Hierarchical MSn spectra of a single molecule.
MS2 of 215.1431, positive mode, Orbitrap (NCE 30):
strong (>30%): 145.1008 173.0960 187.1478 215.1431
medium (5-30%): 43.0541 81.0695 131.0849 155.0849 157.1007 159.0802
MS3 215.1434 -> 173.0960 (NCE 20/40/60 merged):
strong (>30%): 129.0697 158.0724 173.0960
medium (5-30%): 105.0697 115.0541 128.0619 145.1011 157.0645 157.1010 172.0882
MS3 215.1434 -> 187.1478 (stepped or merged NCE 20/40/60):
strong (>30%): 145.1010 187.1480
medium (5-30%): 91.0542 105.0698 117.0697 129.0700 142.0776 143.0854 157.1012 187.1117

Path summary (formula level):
C15H19O+ -(C3H6)-> C12H13O+
C15H19O+ -(CO)-> C14H19+
1. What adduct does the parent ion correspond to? [M+H-2H2O]+
2. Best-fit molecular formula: C15H22O3
3. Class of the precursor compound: Lipids and lipid-like molecules / Prenol lipids
4. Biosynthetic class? Terpenoids / Sesquiterpenoids
5. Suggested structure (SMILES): CC1=CC(=O)C(=C(C)C)CC2(O)C1CCC2(C)O
6. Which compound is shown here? Procurcumadiol
